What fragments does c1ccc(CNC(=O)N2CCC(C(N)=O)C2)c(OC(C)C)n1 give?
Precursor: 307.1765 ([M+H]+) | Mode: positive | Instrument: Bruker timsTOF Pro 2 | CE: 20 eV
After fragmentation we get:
tall: 108.0452 [C6H6NO+], 115.0874 [C5H11N2O+] | medium: 98.0607 [C5H8NO+], 150.0922 [C9H12NO+], 151.0506 [C7H7N2O2+], 158.0929 [C6H12N3O2+], 265.1299 [C12H17N4O3+] | short: 141.0661 [C6H9N2O2+]
